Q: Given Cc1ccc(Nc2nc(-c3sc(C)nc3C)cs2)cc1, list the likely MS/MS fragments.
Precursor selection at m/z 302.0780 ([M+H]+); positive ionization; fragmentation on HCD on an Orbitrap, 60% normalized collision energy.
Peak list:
44.979: 13,
70.995: 16,
85.011: 43,
106.065: 15,
112.022: 30,
128.983: 100,
133.076: 14,
143.994: 14
